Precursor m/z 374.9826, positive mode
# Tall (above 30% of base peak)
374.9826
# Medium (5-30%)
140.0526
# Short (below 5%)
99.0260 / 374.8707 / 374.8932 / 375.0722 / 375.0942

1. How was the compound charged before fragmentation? [M+H]+
2. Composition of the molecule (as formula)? C13H15BrN2O2S2
3. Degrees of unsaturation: 7
4. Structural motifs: sulfonamide; benzene ring; thiazole; aryl bromide
5. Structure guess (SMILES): Cc1nc(C)c(CCNS(=O)(=O)c2ccc(Br)cc2)s1
6. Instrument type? Orbitrap ID-X
7. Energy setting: NCE 20
